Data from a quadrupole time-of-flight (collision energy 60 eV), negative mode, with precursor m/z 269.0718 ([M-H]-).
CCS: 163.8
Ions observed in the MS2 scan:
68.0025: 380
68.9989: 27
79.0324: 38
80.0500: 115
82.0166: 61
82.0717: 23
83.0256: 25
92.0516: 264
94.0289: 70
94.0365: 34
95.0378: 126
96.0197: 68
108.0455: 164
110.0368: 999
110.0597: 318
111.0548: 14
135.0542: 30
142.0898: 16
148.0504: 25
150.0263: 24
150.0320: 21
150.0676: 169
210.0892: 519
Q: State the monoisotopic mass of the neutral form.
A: 270.0787
Q: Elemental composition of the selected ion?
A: C10H13N4O3S-
Q: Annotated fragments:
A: 110.0597 C6H8NO-; 108.0455 C6H6NO-; 92.0516 C6H6N-; 80.0500 C5H6N-; 68.0025 C2N2O-
Q: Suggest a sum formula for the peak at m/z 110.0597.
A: C6H8NO-
Q: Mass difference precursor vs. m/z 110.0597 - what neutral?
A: C4H5N3O2S
Q: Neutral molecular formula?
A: C10H14N4O3S
Q: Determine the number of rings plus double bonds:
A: 6
Q: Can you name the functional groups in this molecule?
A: ester, methoxy, urea, pyrrolidine
Q: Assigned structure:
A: C1CC(C)(C(=O)OC)CN1C(=O)Nc1nncs1
